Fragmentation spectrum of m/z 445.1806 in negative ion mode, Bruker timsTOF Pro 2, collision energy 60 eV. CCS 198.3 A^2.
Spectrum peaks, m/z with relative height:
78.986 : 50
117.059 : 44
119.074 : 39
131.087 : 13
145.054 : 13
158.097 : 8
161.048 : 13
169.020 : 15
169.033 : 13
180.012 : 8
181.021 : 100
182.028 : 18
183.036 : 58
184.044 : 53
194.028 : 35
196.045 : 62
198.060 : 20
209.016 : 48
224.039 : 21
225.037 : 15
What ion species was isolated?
[M+HCOO]-
Formula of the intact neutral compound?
C22H28N2O3S
Proposed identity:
2-[(5-methanesulfonyl-2-methylphenyl)amino]-N-[1-(5,6,7,8-tetrahydronaphthalen-2-yl)ethyl]acetamide
Any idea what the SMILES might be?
Cc1ccc(S(C)(=O)=O)cc1NCC(=O)NC(C)c1ccc2c(c1)CCCC2
